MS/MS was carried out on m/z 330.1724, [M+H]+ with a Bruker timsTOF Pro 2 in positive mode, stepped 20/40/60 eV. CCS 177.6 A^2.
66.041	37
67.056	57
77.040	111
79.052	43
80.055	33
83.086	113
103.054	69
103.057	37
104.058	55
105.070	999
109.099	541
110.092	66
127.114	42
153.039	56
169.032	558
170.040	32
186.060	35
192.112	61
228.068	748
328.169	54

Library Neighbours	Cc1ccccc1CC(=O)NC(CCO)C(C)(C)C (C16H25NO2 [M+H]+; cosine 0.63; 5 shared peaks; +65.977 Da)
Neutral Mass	329.1661
Formula	C16H27NO4S
Precursor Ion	C16H28NO4S+
Fragments	228.068 C10H14NO3S+, 169.032 C8H9O2S+, 105.070 C8H9+
Diagnostic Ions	77.040 = phenyl
Smiles	Cc1ccc(C)c(S(=O)(=O)NC(CO)CC(O)C(C)(C)C)c1
